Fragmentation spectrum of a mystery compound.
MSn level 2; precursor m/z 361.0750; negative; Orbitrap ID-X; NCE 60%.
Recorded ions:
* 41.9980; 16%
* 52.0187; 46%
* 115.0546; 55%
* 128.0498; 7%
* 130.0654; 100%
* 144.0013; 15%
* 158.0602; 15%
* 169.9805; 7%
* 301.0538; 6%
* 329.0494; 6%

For [M-H]- the neutral molecule weighs 361.0750 + 1.0073 = 362.0823.
Q: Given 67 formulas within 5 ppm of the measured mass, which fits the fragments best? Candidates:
C12H17ClFN6O2P -0.1 ppm, 98%
C13H17Cl2FN6O -0.6 ppm, 98%
C11H13ClF2N8O2 +1.3 ppm, 96%
C10H13F2N8O3P +1.8 ppm, 96%
C18H16ClFN2O3 -3.0 ppm, 98%
Fragment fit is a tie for C18H16ClFN2O3 and C13H17Cl2FN6O. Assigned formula C18H16ClFN2O3 (-3.0 ppm, RDBE 11).
Key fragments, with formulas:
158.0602 C10H8NO-, loss of C8H7ClFNO2
144.0013 C6H4ClFN-, loss of C12H11NO3
130.0654 C9H8N-, loss of C9H7ClFNO3
128.0498 C9H6N-, loss of C9H9ClFNO3
115.0546 C9H7-, loss of C9H8ClFN2O3
52.0187 C3H2N-, loss of C15H13ClFNO3
41.9980 CNO-, loss of C17H15ClFNO2; cyanate
The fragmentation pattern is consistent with COC(=O)N1CCc2ccccc2C1C(=O)Nc1ccc(F)c(Cl)c1, formula C18H16ClFN2O3.
Some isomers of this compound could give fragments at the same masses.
